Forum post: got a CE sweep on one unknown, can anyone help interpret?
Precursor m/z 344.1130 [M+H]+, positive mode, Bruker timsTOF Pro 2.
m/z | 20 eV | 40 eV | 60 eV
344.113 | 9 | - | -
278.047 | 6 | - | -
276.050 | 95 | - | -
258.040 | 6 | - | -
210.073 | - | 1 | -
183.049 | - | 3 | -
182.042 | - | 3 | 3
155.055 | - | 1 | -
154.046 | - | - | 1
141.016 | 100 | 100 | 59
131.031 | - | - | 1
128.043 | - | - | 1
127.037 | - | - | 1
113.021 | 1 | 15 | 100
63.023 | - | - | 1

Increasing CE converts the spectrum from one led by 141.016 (C7H3F2O+) to one led by 113.021 (C6H3F2+).
Formula: C16H19F2NO3S
Smiles: O=C(c1cc(F)cc(F)c1)N(C1CCCC1)C1CCS(=O)(=O)C1
Name: N-cyclopentyl-N-(1,1-dioxo-1lambda6-thiolan-3-yl)-3,5-difluorobenzamide
